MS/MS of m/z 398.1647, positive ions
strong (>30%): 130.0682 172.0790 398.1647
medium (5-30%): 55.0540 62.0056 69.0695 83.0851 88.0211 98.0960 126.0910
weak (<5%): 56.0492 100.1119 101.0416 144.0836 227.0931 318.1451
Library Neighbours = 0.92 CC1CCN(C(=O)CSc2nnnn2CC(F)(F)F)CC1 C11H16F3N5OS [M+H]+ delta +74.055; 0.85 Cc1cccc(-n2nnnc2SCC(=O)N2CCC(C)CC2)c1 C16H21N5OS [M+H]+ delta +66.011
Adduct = [M+H]+
Formula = C20H23N5O2S
Groups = amide; methoxy; thioether; benzene ring; piperidine
Smiles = COc1ccc(-c2nnc3ccc(SCC(=O)N4CCC(C)CC4)nn23)cc1
Instrument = Orbitrap ID-X
Collision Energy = stepped or merged NCE 20/30/60
